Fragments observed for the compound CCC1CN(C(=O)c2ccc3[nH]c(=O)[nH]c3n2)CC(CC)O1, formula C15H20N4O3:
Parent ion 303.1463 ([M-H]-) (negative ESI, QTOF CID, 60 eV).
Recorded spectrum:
DOMINANT: 133.029	134.036. INTERMEDIATE: 78.022	89.015	90.023	91.031	105.034	107.026	132.020	147.044. MINOR: 159.030	160.050	189.042.
